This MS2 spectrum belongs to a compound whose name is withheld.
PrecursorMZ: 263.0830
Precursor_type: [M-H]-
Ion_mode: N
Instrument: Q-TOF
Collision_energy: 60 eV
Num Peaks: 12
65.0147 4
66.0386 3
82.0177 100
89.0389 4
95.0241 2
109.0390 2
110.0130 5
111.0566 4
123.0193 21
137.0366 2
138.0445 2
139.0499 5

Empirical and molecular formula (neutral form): C13H13FN2O3
Deduced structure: O=C1NC2(CC2)C(=O)NC1Cc1ccc(O)c(F)c1
